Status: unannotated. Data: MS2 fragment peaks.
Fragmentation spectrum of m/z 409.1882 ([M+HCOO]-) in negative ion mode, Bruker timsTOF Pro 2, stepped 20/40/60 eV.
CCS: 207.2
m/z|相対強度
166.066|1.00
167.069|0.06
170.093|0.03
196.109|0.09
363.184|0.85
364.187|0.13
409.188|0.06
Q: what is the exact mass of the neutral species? 364.1899
Identify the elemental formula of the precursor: C22H25N4O4-
Determine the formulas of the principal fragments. 363.184 C21H23N4O2-; 196.109 C9H14N3O2-; 166.066 C12H8N-
Composition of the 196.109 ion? C9H14N3O2-
Can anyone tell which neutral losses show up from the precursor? CH2O2 (formic acid from the adduct) to 363.184
Give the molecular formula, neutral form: C21H24N4O2
What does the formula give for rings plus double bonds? 12
Functional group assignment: lactam; urea; benzene ring; indole
Tentative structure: CN1CC(NC(=O)NCCn2c3ccccc3c3ccccc32)CCC1=O
